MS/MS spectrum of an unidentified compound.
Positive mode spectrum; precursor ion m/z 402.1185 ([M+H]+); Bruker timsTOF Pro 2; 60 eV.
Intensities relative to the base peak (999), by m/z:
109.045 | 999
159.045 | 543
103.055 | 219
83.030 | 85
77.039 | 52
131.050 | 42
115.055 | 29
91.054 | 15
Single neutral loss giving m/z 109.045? C14H15NO4S. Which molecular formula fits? C21H20FNO4S. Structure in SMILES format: Cc1c(C(=O)N(Cc2ccccc2F)C2CCS(=O)(=O)C2)oc2ccccc12. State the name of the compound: N-(1,1-dioxo-1lambda6-thiolan-3-yl)-N-[(2-fluorophenyl)methyl]-3-methyl-1-benzofuran-2-carboxamide.
